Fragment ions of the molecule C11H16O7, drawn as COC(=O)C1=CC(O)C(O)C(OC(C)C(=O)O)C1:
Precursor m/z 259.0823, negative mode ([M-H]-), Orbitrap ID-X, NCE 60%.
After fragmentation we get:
# Large
89.0241 [C3H5O3-], 43.0185 [C2H3O-], 44.9979 [CHO2-]
